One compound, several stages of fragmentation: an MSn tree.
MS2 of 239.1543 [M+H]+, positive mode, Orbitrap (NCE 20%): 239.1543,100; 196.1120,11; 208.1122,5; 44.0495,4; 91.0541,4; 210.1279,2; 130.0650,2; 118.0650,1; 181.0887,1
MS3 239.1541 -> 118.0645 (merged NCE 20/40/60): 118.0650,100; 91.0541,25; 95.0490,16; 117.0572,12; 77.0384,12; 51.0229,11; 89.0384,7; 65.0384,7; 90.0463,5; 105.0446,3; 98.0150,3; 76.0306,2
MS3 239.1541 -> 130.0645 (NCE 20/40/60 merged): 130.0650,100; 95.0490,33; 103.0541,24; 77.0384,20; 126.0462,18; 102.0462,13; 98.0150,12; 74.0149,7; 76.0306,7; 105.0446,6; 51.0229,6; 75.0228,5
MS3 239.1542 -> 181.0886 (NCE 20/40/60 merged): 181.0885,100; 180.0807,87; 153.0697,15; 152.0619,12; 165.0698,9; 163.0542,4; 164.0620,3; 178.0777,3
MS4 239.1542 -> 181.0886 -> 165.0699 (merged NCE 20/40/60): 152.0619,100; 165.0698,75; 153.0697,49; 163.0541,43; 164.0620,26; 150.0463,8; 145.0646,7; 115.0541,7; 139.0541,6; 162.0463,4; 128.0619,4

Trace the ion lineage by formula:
C16H19N2+ -(C8H11N)-> C8H8N+
C16H19N2+ -(C7H11N)-> C9H8N+
C16H19N2+ -(C3H8N)-> C13H11N+ -(H2N)-> C13H9+
{"formula": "C16H18N2", "smiles": "c12c(N)cccc1C(c1ccccc1)CN(C)C2", "name": "Nomifensine"}
